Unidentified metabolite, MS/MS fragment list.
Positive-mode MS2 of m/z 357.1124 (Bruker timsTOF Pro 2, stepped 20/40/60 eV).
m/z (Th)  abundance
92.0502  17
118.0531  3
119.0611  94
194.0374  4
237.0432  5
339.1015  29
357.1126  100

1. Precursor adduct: [M+H]+
2. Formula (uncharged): C18H17ClN4O2
3. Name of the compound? N-[2-chloro-5-(2-oxopyrrolidin-1-yl)phenyl]-2-cyclopropylpyrimidine-4-carboxamide
4. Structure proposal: O=C(Nc1cc(N2CCCC2=O)ccc1Cl)c1ccnc(C2CC2)n1
